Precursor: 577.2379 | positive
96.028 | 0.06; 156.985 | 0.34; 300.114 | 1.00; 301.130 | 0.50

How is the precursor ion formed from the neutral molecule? [2M+Na]+. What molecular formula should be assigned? C14H19N3OS. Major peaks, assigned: 300.114 C14H19N3NaOS+. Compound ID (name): 6,6-dimethyl-N-[5-(methylsulfanyl)pyridin-2-yl]-3-azabicyclo[3.1.0]hexane-3-carboxamide. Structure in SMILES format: CSc1ccc(NC(=O)N2CC3C(C2)C3(C)C)nc1. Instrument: Bruker timsTOF Pro 2. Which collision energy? 60 eV. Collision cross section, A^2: 246.1.
